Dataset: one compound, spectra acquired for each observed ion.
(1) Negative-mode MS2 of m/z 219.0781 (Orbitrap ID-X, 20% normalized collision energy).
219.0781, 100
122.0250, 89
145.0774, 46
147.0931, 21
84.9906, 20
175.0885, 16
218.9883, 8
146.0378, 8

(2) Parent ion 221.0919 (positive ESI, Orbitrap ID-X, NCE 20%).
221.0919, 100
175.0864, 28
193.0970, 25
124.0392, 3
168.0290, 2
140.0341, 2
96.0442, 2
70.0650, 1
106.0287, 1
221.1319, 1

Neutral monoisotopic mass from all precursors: 220.0854 from 219.0781 as [M-H]-, 220.0846 from 221.0919 as [M+H]+.
Q: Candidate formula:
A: C11H12N2O3
Q: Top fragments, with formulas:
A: from the [M-H]- precursor, 175.0885 C10H11N2O-; 147.0931 C9H11N2-; 145.0774 C9H9N2-; 122.0250 C6H4NO2-
Q: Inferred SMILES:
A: C1CCN(C(=O)c2cccc(C(=O)O)n2)C1
